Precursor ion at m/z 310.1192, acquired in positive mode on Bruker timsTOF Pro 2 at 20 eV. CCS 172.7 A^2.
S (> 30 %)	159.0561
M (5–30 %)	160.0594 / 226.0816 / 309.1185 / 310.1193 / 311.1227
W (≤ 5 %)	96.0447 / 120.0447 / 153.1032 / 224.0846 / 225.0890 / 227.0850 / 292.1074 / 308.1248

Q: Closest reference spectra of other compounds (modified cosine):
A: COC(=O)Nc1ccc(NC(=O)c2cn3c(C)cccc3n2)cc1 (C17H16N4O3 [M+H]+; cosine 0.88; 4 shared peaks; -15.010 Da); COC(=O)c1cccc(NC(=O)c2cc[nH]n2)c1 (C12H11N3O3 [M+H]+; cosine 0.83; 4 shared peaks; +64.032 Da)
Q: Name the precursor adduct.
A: [M+H]+
Q: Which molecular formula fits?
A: C17H15N3O3
Q: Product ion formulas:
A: 159.0561 C9H7N2O+
Q: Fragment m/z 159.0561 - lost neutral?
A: C8H9NO2
Q: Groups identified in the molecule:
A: ester, amide, methoxy, benzene ring, pyridine, imidazole
Q: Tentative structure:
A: COC(=O)c1ccc(NC(=O)c2cn3c(C)cccc3n2)cc1
Q: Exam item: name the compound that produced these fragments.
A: methyl 4-{5-methylimidazo[1,2-a]pyridine-2-amido}benzoate
